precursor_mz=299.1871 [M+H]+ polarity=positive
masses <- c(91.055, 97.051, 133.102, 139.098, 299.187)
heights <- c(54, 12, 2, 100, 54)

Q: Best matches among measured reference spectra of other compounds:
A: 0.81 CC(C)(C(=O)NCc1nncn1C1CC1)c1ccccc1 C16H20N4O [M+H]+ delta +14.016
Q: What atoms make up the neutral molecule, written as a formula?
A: C17H22N4O
Q: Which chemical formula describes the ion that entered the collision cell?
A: C17H23N4O+
Q: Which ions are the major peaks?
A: 139.098 C6H11N4+; 97.051 C3H5N4+; 91.055 C7H7+
Q: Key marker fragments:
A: 91.055 = benzyl/tropylium
Q: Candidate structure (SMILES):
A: CCCC(C(=O)Nc1nnc2n1CCCC2)c1ccccc1
Q: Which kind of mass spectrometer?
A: Bruker timsTOF Pro 2
Q: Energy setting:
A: 20/40/60 eV combined
Q: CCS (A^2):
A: 175.0
